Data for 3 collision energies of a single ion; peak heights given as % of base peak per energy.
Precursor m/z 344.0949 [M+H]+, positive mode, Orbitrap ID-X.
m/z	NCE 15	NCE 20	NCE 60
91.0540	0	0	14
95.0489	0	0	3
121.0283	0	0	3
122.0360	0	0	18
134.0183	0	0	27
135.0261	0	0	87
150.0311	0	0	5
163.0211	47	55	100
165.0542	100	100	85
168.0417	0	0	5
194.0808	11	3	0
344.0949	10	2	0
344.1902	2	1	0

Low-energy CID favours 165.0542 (C9H9O3+), whereas high-energy CID favours 163.0211 (C9H7OS+).
Formula: C18H17NO4S
Smiles: COc1cccc(C(=O)NCc2cc(-c3ccoc3)cs2)c1OC
